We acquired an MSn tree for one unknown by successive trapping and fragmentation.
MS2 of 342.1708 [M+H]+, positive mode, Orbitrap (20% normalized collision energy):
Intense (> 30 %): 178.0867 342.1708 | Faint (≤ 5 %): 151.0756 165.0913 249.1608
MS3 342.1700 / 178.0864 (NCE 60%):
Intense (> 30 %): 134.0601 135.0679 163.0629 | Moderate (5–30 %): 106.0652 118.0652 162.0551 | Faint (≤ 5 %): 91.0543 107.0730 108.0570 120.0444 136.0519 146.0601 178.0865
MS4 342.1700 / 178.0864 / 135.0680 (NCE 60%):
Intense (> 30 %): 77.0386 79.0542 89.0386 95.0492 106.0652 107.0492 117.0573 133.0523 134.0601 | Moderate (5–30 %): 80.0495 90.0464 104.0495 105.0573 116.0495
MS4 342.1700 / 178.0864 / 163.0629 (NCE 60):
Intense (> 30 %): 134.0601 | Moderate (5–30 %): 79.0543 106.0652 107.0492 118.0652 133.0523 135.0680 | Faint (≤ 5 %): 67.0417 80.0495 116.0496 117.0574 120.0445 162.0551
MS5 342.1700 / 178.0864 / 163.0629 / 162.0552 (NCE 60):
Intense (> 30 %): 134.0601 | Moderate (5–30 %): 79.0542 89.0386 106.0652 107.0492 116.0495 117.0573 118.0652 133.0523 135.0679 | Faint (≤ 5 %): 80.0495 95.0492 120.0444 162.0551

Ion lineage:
C20H24NO4+, minus C10H12O2 gives C10H12NO2+, minus C2H3O gives C8H9NO+
C20H24NO4+, minus C10H12O2 gives C10H12NO2+, minus CH3 gives C9H9NO2+, minus H gives C9H8NO2+
What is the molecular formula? C20H23NO4
Compound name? (+)-Corypalmine
SMILES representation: COc1cc2c(cc1O)CCN1Cc3c(ccc(OC)c3OC)CC21
Which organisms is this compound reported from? Annona leptopetala, Guatteria friesiana and 12 more
